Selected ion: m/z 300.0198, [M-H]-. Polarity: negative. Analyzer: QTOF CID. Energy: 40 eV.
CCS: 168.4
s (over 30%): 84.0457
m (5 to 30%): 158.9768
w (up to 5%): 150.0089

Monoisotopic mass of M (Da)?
301.0272
Candidate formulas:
C13H13Cl2NO3 (-0.6 ppm), C6H10Cl2FN7O2 (+4.6 ppm), C12H10ClF2N3S (+6.2 ppm), C11H10Cl2FN5 (-8.8 ppm); 61 CHNOPSFCl formulas within 10 ppm
Anyone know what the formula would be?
C13H13Cl2NO3
Please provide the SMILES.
O=C(O)C1(C(=O)NCCc2c(Cl)cccc2Cl)CC1
